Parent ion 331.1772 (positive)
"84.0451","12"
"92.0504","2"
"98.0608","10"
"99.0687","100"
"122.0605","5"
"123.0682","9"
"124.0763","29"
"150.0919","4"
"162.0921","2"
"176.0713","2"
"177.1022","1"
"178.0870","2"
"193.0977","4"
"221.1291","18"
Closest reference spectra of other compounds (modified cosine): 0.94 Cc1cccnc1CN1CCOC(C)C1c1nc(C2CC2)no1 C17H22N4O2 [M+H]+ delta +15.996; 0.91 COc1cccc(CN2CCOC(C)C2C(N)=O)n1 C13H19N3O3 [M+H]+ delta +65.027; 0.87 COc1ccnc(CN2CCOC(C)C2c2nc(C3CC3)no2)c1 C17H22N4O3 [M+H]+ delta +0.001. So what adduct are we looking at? [M+H]+. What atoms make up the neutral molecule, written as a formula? C17H22N4O3. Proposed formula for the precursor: C17H23N4O3+. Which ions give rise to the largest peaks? 221.1291 C12H17N2O2+; 124.0763 C7H10NO+; 84.0451 C4H6NO+. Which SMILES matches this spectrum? COc1cccc(CN2CCOC(C)C2c2nc(C3CC3)no2)n1. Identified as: (2R,3S)-3-(3-cyclopropyl-1,2,4-oxadiazol-5-yl)-4-[(6-methoxypyridin-2-yl)methyl]-2-methylmorpholine. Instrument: Bruker timsTOF Pro 2. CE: 40 eV. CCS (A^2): 174.3.
